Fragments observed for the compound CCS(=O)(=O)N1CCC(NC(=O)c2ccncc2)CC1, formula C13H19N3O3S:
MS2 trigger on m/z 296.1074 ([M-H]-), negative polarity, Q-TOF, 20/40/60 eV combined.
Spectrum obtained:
mass=78.0355, height=25 C5H4N-
mass=93.0021, height=7 C2H5O2S-
mass=120.0454, height=6 C7H6NO-
mass=175.0870, height=6 C10H11N2O-
mass=204.1142, height=100 C11H14N3O-
mass=296.1084, height=80 C13H18N3O3S-
CCS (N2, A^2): 170.1
